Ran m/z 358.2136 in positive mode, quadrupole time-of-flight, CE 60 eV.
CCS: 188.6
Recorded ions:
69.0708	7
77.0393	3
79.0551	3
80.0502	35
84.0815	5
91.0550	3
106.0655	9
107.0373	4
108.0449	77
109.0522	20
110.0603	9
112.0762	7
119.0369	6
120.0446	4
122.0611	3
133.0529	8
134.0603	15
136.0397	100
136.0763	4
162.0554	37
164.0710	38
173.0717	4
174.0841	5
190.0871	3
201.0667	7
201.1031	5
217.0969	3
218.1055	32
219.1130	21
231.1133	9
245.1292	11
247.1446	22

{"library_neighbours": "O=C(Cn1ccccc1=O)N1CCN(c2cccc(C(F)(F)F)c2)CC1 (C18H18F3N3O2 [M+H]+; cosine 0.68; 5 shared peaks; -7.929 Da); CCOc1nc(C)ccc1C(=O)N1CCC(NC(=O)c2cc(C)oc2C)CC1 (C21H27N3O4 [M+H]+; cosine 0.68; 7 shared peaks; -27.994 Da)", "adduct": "[M+H]+", "formula": "C20H27N3O3", "fragments": "247.1446 C14H19N2O2+; 219.1130 C12H15N2O2+; 218.1055 C12H14N2O2+; 164.0710 C9H10NO2+; 162.0554 C9H8NO2+; 109.0522 C6H7NO+; 108.0449 C6H6NO+; 80.0502 C5H6N+", "smiles": "CCOc1ccc(C(=O)N2CCCCC2)cc1NC(C)c1cc(C)on1"}
